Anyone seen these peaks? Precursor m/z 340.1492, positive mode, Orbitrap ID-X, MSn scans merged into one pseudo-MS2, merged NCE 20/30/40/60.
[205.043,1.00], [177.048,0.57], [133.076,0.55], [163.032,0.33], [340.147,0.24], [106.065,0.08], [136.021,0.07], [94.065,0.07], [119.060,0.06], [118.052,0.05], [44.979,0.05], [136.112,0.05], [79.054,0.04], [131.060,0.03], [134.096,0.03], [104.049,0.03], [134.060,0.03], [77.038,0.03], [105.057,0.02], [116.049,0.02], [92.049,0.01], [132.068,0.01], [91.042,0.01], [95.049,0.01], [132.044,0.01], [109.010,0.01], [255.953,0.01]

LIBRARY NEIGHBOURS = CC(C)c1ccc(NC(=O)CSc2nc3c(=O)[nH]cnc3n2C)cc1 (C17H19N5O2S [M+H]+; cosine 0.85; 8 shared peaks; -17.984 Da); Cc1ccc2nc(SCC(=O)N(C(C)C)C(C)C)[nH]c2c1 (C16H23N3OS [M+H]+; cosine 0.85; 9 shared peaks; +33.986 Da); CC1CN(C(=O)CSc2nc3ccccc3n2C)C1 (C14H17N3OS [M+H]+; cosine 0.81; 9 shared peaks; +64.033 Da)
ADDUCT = [M+NH4]+
NEUTRAL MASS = 322.1154
CANDIDATE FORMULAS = C14H13F3N6 (0.0 ppm), C11H22F4N2S2 (-2.1 ppm), C13H23ClF4S (+2.7 ppm), C11H14N8O4 (+4.9 ppm); 31 CHNOPSFCl formulas within 5 ppm
FORMULA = C14H13F3N6
PRECURSOR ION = C14H17F3N7+
GROUPS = pyridine; trifluoromethyl
SMILES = CN(CCc1ccncc1)c1ccc2nnc(C(F)(F)F)n2n1
